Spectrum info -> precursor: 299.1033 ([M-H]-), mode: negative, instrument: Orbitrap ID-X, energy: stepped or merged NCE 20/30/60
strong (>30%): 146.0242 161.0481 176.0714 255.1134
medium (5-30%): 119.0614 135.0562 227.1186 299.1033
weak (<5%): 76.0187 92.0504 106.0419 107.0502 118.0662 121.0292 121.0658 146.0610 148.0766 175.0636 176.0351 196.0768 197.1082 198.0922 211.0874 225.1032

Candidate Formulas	C13H20ClF3O2 (+0.6 ppm), C11H17ClN6O2 (+1.4 ppm), C16H16N2O4 (-1.4 ppm), C9H16N8O2S (-3.7 ppm); 20 CHNOPSFCl formulas within 5 ppm
Formula	C16H16N2O4
Smiles	COc1cccc(CN(C)C(=O)c2ccc(C(=O)O)cn2)c1
